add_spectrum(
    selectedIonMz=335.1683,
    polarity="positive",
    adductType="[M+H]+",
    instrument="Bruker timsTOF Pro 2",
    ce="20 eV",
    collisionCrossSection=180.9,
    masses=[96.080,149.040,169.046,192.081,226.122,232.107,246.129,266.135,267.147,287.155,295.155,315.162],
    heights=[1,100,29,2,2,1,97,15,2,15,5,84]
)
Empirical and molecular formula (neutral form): C17H20F2N4O
Q: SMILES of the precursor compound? CC(F)(F)c1ccc(C(=O)N2CCCC(Cn3ccnn3)C2)cc1
